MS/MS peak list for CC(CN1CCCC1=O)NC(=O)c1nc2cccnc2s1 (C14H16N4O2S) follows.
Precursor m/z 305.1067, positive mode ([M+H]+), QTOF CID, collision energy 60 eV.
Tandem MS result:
s (above 30% of base peak): 103.0297	126.0922 [C7H12NO+]	135.0019 [C6H3N2S+]	137.0174 [C6H5N2S+]	162.0137 [C7H4N3S+] | m (5-30%): 69.0337 [C4H5O+]	98.0605 [C5H8NO+]	98.0969 [C6H12N+]	107.9906	110.0066	125.1069 [C7H13N2+]	151.0338	162.9979 [C7H3N2OS+] | w (below 5%): 70.0661 [C4H8N+]	108.0815 [C7H10N+]	153.0118
CCS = 169.8
